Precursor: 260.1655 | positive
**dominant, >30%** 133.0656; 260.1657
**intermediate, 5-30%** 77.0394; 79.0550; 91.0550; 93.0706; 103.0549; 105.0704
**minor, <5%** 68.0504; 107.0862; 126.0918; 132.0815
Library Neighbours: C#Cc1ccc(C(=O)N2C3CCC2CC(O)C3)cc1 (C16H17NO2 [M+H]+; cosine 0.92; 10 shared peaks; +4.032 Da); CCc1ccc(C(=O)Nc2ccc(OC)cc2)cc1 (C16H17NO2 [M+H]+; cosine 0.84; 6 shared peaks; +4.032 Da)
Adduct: [M+H]+
Formula: C16H21NO2
Diagnostic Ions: 77.0394 = phenyl
Smiles: Cc1ccc(C(=O)N2C3CCC2CC(O)C3)cc1C
Name: 8-(3,4-dimethylbenzoyl)-8-azabicyclo[3.2.1]octan-3-ol
Instrument: Bruker timsTOF Pro 2
Collision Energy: stepped 20/40/60 eV
